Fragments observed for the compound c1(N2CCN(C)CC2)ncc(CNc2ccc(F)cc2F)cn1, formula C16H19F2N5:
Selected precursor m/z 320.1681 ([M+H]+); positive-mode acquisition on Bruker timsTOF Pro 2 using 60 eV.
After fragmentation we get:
mz,intensity,formula
135.0796,100,C7H9N3+
134.0718,55,C7H8N3+
107.0607,38,
108.0561,14,C5H6N3+
80.0494,12,C5H6N+
108.0681,11,
119.0607,10,C7H7N2+
120.0562,10,C6H6N3+
Ion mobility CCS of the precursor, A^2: 182.4
